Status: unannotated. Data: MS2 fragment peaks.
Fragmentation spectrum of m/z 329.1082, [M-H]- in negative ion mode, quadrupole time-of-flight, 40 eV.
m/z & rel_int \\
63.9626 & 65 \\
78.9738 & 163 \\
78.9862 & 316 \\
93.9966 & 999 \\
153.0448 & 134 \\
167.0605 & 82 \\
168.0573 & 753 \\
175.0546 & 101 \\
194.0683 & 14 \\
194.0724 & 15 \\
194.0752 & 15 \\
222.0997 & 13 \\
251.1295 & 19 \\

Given [M-H]-, one obtains M = 329.1082 + 1.0073 = 330.1155 Da.
67 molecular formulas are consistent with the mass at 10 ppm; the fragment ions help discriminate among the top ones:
C16H18N4O2S +1.3 ppm, 99%
C14H23N2O3PS -3.7 ppm, 92%
C15H23ClN2O2S -4.2 ppm, 91%
In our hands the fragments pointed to C16H18N4O2S: +1.3 ppm, RDBE 10.
Which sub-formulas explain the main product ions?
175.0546 C6H11N2O2S-, loss of C10H6N2
168.0573 C10H6N3-, loss of C6H11NO2S
93.9966 CH4NO2S-, loss of C15H13N3
78.9862 CH3O2S-, loss of C15H14N4
78.9738 HNO2S-, loss of C16H16N3
63.9626 O2S-, loss of C16H17N4
Portions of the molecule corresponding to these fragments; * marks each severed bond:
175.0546 *N1CCCC(NS(C)(=O)=O)C1
168.0573 *N(*)c1c(C#N)cnc2ccccc12
93.9966 *NS(C)(=O)=O
78.9862 *S(C)(=O)=O
Answer: C16H18N4O2S, CS(=O)(=O)NC1CCCN(c2c(C#N)cnc3ccccc23)C1
